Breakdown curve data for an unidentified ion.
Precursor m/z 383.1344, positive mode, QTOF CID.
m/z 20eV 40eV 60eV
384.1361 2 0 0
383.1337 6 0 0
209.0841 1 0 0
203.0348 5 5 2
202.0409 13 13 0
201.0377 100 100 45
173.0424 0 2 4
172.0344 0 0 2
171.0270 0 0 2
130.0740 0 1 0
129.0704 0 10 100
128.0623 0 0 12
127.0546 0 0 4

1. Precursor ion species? [M+H]+
2. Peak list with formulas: 201.0377 C12H9OS+; 128.0623 C5H7FN3+
3. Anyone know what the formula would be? C20H19FN4OS
4. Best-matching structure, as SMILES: Cc1cc(C(=O)N2CCN(c3ncc(F)cn3)CC2)sc1-c1ccccc1
5. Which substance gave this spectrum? 5-fluoro-2-[4-(4-methyl-5-phenylthiophene-2-carbonyl)piperazin-1-yl]pyrimidine
